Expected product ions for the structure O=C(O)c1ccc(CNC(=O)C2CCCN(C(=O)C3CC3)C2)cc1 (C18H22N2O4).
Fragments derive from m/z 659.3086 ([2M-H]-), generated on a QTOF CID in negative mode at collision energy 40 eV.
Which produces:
mz:
329.1509; 285.1601
intensity:
100; 11
CCS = 256.4
